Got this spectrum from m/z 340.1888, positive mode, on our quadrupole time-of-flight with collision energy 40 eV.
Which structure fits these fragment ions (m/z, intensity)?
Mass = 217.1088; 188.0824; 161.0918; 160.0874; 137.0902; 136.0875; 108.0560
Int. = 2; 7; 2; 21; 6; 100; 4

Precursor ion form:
[M+H]+
Give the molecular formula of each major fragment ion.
188.0824 C10H10N3O+; 160.0874 C9H10N3+; 136.0875 C7H10N3+
Which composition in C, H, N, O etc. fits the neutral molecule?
C17H21N7O
Tentative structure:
Cc1cc(C(=O)NCCc2nnc3n2CCC3)c2c(C)nn(C)c2n1
